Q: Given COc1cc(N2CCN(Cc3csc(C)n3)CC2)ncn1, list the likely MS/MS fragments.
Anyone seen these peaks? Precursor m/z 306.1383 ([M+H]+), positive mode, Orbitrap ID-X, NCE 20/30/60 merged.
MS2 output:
152.0817 100
306.1383 98
112.0213 51
70.9947 43
111.0551 34
178.0976 8
263.0962 5
44.9792 4
137.0709 3
193.1084 3
155.0636 3
109.0759 2
